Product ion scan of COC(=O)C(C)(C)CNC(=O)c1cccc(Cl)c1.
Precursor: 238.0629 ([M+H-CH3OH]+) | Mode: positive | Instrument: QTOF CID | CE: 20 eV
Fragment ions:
+++ 30-100%: m/z 138.995,210.069
+ 0-5%: m/z 111.000,238.064
